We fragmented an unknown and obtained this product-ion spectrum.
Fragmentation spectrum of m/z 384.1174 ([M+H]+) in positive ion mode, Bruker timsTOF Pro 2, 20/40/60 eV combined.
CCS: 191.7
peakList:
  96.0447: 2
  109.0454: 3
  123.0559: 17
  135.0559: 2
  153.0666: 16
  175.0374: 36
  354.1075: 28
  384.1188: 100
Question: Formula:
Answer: C17H16F3N3O4
Question: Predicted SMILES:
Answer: O=C(Cn1cnc2c(c1=O)COCC2)NCc1ccc(OC(F)(F)F)cc1
Question: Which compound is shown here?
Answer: 2-{4-oxo-3H,4H,5H,7H,8H-pyrano[4,3-d]pyrimidin-3-yl}-N-{[4-(trifluoromethoxy)phenyl]methyl}acetamide
